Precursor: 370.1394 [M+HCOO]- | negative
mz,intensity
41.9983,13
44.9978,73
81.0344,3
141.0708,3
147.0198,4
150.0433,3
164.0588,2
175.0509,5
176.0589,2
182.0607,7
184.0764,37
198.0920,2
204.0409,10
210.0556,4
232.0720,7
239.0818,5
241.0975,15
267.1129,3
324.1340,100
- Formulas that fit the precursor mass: C12H20N7O2P (-1.3 ppm), C10H20F5N3O3 (-4.0 ppm), C10H20FN5O6 (+4.4 ppm), C18H19N3O3 (-4.4 ppm); 21 CHNOPSFCl formulas within 5 ppm
- Give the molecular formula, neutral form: C18H19N3O3
- Which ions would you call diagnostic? 41.9983 = cyanate
- Resolved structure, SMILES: N(C)C(=O)c1cc(C(=O)NC2CC2)cn(Cc2ccccc2)c1=O
- Instrument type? Orbitrap ID-X, MSn scans merged into one pseudo-MS2
- Which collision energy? stepped or merged NCE 15/20/40/60
